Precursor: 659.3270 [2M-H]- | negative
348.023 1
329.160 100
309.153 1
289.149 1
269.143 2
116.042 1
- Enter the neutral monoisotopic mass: 330.1667
- What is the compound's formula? C15H21F3N4O
- What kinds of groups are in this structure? amide, trifluoromethyl
- Identify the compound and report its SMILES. O=C(NCc1nnc2n1CCC(C(F)(F)F)C2)C1CCCCC1
- Which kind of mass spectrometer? Bruker timsTOF Pro 2
- Which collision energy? 20/40/60 eV combined
- Collision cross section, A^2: 240.3
